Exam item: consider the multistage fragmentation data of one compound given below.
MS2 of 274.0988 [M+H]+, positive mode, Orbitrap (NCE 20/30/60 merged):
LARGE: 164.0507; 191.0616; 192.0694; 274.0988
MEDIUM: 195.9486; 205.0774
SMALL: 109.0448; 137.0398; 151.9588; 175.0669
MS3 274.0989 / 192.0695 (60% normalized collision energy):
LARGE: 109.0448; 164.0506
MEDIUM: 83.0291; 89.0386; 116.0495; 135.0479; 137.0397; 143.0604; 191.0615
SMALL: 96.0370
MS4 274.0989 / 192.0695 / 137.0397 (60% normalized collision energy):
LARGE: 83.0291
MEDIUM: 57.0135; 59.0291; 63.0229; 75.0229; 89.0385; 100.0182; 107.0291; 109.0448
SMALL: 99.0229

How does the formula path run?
C14H13FN3O2+, minus C4H4NO gives C10H9FN2O+
Q: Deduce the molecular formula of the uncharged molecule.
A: C14H12FN3O2
Q: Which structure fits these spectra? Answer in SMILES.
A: Cn1nccc1-c1ccc(F)cc1OCc1ccon1
